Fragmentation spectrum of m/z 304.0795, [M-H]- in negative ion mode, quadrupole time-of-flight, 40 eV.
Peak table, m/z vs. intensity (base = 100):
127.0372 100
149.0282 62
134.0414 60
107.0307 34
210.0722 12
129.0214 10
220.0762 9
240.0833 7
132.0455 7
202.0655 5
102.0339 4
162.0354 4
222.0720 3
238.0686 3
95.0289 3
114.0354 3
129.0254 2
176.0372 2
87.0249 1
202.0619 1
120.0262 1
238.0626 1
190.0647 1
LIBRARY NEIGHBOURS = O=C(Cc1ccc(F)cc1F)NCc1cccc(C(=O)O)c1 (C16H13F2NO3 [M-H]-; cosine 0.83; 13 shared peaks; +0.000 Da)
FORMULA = C16H13F2NO3
SMILES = O=C(Cc1cc(F)ccc1F)NCc1cccc(C(=O)O)c1
